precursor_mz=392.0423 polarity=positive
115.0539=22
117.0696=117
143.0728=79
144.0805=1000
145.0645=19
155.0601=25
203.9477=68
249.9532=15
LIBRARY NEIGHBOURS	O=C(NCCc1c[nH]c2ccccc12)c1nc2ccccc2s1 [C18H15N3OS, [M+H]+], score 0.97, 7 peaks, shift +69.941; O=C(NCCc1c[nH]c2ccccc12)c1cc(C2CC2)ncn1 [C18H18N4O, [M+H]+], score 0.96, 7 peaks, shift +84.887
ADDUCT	[M+H]+
FORMULA	C17H18BrN3OS
CLASS	Indoles and derivatives / Indoles
SMILES	CC(C)c1sc(Br)nc1C(=O)NCCc1c[nH]c2ccccc12
INSTRUMENT	Orbitrap ID-X
COLLISION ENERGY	NCE 60
